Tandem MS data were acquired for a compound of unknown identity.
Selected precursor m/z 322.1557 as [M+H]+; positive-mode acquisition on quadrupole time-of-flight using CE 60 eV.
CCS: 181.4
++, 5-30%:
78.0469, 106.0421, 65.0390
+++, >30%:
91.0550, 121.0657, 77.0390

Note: [M+H]+ assumed; M = 322.1557 - 1.0073 = 321.1484 Da.
Accurate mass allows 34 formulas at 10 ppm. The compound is C19H19N3O2 (+2.2 ppm, 12 rings plus double bonds).
Can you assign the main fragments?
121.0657 C8H9O+, loss of C11H11N3O
91.0550 C7H7+, loss of C12H13N3O2; benzyl/tropylium
78.0469 C6H6+, loss of C13H14N3O2
77.0390 C6H5+, loss of C13H15N3O2; phenyl
65.0390 C5H5+, loss of C14H15N3O2
Which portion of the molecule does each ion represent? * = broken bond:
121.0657 *Cc1cccc(OC)c1
91.0550 *c1cccc(C)c1
The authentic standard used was 3-{[(3-methoxyphenyl)methyl]amino}-1-(3-methylphenyl)-1,2-dihydropyrazin-2-one, C19H19N3O2, SMILES COc1cccc(CNc2nccn(-c3cccc(C)c3)c2=O)c1.
